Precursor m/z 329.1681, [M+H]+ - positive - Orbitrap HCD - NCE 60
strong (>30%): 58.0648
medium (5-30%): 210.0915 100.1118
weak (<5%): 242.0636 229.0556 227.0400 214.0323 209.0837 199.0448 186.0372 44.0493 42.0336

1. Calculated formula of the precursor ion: C19H25N2OS+
2. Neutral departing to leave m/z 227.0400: C6H16N
3. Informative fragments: 58.0648 = dimethyliminium
4. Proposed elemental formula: C19H24N2OS
5. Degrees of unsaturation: 9
6. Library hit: Levomepromazine
7. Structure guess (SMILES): COc1ccc2c(c1)N(CC(C)CN(C)C)c1ccccc1S2
